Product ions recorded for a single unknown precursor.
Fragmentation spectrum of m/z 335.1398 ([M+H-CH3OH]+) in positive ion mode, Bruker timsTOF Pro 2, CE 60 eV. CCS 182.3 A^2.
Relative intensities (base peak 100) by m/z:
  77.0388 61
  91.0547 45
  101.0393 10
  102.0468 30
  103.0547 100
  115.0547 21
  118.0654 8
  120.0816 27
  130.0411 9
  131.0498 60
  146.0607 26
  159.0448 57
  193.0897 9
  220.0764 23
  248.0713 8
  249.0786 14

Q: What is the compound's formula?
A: C21H22N2O4
Q: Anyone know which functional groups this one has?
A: amide, methoxy, benzene ring, furan
Q: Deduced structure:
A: COCc1c(C(=O)N(C)CC(=O)Nc2ccc(C)cc2)oc2ccccc12
